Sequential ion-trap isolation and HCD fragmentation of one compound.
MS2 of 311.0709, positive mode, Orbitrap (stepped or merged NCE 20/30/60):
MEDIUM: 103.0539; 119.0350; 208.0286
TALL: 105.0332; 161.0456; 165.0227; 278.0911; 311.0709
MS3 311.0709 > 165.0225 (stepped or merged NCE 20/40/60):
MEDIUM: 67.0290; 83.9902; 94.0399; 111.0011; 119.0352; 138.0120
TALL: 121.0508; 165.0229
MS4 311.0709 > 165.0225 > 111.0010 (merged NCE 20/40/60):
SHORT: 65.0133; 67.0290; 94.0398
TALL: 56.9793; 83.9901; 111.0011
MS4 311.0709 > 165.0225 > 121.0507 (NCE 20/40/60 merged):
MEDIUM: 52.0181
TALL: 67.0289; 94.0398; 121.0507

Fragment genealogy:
C14H11N6OS+ -(C8H6N2O)-> C6H5N4S+ -(C2H2N2)-> C4H3N2S+
C14H11N6OS+ -(C8H6N2O)-> C6H5N4S+ -(CS)-> C5H5N4+
1. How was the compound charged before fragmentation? [M+H]+
2. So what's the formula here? C14H10N6OS
3. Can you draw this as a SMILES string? c1ccc(-c2nnc(CSc3ncnc4nc[nH]c34)o2)cc1
4. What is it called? 6-{[(5-phenyl-1,3,4-oxadiazol-2-yl)methyl]sulfanyl}-9H-purine
